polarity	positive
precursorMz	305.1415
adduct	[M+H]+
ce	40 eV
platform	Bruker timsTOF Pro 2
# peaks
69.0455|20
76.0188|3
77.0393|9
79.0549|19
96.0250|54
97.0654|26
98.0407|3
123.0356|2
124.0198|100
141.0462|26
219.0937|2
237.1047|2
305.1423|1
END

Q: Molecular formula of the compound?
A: C15H17FN4O2
Q: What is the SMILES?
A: O=C(NC1CC(Cn2ccnc2)CC1O)c1cncc(F)c1
